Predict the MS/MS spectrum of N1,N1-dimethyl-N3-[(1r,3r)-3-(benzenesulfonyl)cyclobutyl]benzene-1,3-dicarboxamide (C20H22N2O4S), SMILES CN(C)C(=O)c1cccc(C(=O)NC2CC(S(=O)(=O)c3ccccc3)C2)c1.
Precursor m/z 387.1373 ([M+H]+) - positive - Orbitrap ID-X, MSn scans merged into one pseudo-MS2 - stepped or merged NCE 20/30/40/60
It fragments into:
strong (>30%): 72.044 [C3H6NO+] 75.023 [C6H3+] 148.076 [C9H10NO+] 176.071 [C10H10NO2+]
medium (5-30%): 42.034 [C2H4N+] 51.023 [C4H3+] 65.039 74.015 [C6H2+] 79.054 [C6H7+] 91.054 [C7H7+] 95.049 103.018 [C7H3O+] 111.044 120.081 [C8H10N+] 133.028 [C8H5O2+] 149.023 218.081 245.128 [C14H17N2O2+] 387.137 [C20H23N2O4S+]
